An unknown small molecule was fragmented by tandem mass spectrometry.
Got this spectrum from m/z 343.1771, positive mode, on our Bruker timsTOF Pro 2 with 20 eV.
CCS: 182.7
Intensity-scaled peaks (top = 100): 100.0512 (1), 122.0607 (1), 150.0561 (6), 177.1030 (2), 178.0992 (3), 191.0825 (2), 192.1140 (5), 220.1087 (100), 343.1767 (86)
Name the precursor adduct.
[M+H]+
Provide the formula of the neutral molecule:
C18H22N4O3
Deduced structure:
Cc1nnc(C23CCCC2CN(C(=O)c2oc(C4CC4)nc2C)C3)o1
